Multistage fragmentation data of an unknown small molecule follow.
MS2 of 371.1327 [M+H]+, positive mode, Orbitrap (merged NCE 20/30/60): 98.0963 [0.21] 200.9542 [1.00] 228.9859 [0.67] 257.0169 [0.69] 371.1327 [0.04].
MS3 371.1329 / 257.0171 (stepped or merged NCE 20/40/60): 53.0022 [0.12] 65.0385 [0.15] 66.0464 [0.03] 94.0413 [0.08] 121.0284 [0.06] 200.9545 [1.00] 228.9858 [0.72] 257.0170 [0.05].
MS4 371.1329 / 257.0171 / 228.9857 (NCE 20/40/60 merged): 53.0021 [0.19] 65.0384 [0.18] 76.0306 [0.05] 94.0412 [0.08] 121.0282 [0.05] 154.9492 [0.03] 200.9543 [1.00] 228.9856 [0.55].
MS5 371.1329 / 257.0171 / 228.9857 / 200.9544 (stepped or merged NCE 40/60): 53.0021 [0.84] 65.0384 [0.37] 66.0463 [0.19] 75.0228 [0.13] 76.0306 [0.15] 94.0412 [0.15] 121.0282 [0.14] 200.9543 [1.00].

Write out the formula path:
C17H28BrN2O2+, minus C6H14N2 gives C11H14BrO2+, minus C2H4 gives C9H10BrO2+, minus C2H4 gives C7H6BrO2+
FORMULA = C17H27BrN2O2
SMILES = CCOc1cc(CNCC2CCNCC2)cc(Br)c1OCC
